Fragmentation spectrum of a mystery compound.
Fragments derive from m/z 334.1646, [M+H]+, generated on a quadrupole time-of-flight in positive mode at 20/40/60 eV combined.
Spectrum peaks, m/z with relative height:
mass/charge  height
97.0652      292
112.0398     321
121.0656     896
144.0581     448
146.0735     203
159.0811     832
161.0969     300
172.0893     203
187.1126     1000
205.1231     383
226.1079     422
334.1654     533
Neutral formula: C18H23NO5. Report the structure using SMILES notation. COc1ccc(C2(CNC(=O)C3CC3C(=O)O)CCOCC2)cc1.
